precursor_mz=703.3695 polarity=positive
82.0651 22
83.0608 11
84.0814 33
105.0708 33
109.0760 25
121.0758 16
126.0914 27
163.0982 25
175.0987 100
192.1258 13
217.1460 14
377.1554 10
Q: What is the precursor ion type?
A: [2M+H]+
Q: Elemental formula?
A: C18H21N7O
Q: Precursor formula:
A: C36H43N14O2+
Q: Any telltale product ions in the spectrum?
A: 84.0814 = tetrahydropyridinium (piperidine type)
Q: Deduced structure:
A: N1(C(=O)CCc2ccccc2)CCC(Nc2ccc3nnnn3n2)CC1
Q: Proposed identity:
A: 3-phenyl-1-[4-({[1,2,3,4]tetrazolo[1,5-b]pyridazin-6-yl}amino)piperidin-1-yl]propan-1-one
Q: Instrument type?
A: Bruker timsTOF Pro 2
Q: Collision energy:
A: 60 eV
Q: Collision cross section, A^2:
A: 246.5
